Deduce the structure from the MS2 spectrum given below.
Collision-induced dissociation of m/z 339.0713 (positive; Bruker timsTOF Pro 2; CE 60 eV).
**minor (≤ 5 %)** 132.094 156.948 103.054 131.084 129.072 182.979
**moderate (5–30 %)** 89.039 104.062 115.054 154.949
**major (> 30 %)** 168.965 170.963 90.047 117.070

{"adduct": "[M+H]+", "formula": "C15H19BrN2O2", "smiles": "CC(C)(CNC(=O)C(=O)NC1CC1)c1ccc(Br)cc1"}
